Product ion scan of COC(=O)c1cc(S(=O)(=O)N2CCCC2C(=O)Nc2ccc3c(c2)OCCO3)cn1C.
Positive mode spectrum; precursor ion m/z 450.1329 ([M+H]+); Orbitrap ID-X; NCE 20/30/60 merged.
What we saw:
dominant [>30%]	271.0746 [C11H15N2O4S+],154.0497,202.0167 [C7H8NO4S+]
intermediate [5-30%]	70.0649 [C4H8N+]
minor [<5%]	138.0549 [C7H8NO2+],450.1330 [C20H24N3O7S+]
